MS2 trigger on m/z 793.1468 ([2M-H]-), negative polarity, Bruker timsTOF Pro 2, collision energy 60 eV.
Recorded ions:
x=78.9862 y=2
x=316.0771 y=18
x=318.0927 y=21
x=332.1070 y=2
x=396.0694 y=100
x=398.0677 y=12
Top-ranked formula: C16H19N3O5S2
Major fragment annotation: 396.0694 C16H18N3O5S2-
Groups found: amide; aniline nitrogen; sulfonamide; benzene ring
Structural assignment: Cc1ccc(C(=O)Nc2ccc(C)c(S(N)(=O)=O)c2)cc1NS(C)(=O)=O
